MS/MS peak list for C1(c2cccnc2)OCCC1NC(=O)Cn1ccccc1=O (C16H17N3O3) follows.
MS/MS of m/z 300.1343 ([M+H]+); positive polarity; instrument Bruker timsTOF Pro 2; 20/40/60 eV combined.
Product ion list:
Peak m/z | 136.0399 | 80.0496 | 108.0448 | 300.1347 | 165.1028 | 78.0340 | 148.0763 | 92.0498
height | 1000 | 656 | 618 | 487 | 108 | 105 | 25 | 20
CCS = 160.9
